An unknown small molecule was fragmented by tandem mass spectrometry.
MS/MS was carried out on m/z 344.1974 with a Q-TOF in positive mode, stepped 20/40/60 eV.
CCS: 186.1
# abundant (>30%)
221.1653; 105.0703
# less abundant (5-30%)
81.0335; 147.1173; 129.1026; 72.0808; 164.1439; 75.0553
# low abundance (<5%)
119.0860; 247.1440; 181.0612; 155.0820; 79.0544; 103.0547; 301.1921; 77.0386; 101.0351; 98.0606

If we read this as [M+H]+, the neutral should be 344.1974 - 1.0073 = 343.1901 Da.
39 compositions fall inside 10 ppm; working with C19H25N3O3 (+1.5 ppm; RDBE 9).
Going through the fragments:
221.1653 C13H21N2O+, loss of C6H5NO2
147.1173 C11H15+, loss of C8H11N3O3
129.1026 C6H13N2O+, loss of C13H13NO2
81.0335 C5H5O+, loss of C14H21N3O2
72.0808 C4H10N+, loss of C15H16N2O3
Proposed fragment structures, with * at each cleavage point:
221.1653 *NCC(=O)NCC(C)(C)c1ccccc1C
147.1173 *CC(C)(C)c1ccccc1C
129.1026 *NCC(=O)NCC(*)(C)C
81.0335 *Cc1ccco1
Answer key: 2-({[(furan-2-yl)methyl]carbamoyl}amino)-N-[2-methyl-2-(2-methylphenyl)propyl]acetamide (C19H25N3O3); SMILES Cc1ccccc1C(C)(C)CNC(=O)CNC(=O)NCc1ccco1
